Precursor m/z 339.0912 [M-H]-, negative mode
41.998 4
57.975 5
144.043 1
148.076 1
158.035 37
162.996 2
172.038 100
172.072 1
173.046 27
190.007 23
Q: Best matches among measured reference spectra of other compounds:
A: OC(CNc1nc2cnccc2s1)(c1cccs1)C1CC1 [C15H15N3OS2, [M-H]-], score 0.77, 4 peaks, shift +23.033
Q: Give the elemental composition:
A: C17H16N4O2S
Q: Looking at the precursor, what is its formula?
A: C17H15N4O2S-
Q: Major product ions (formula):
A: 190.007 C8H4N3OS-, 57.975 CNS-, 41.998 CNO-
Q: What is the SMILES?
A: CCc1ccc(C(=O)NC(=S)Nc2ccc3[nH]c(=O)[nH]c3c2)cc1
Q: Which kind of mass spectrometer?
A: Orbitrap ID-X
Q: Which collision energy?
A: 60% (normalized)
